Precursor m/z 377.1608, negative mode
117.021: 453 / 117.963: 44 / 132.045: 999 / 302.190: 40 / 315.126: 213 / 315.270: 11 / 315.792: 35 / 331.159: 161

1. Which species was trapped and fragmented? [M+HCOO]-
2. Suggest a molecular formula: C20H20N4O
3. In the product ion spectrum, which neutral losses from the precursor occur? CH2O2 (formic acid from the adduct) to 331.159
4. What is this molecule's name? 2-methoxy-5-({[1-methyl-3-(2-methylphenyl)-1H-pyrazol-5-yl]amino}methyl)benzonitrile
5. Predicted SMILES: COc1ccc(CNc2cc(-c3ccccc3C)nn2C)cc1C#N
6. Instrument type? Bruker timsTOF Pro 2
7. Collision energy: 40 eV
8. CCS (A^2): 211.5
